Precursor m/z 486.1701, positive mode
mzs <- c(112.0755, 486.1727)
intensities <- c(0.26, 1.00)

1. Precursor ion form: [M+H]+
2. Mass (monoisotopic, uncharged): 485.1630
3. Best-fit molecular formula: C24H25ClFN5O3
4. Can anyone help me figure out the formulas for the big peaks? 112.0755 C6H10NO+
5. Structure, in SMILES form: CN(C)CC=CC(=O)Nc1cc2c(Nc3ccc(F)c(Cl)c3)ncnc2cc1OC1CCOC1
6. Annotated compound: Afatinib
7. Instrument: Orbitrap ID-X
8. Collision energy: 20% (normalized)
